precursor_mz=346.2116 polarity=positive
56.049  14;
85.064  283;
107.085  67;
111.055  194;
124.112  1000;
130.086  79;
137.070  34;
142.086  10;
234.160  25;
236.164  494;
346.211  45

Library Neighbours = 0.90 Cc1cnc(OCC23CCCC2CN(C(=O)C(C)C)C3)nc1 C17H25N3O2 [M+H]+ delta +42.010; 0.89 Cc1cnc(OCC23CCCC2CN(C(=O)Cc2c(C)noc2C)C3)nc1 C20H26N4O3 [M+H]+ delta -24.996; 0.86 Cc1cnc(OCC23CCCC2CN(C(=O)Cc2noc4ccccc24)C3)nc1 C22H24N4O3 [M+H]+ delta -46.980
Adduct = [M+H]+
Formula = C19H27N3O3
Precursor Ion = C19H28N3O3+
Groups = amide, pyrrolidine, pyrimidine
Smiles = Cc1cnc(OCC23CCCC2CN(C(=O)C2CCCCO2)C3)nc1
Instrument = Orbitrap ID-X
Collision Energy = NCE 30%
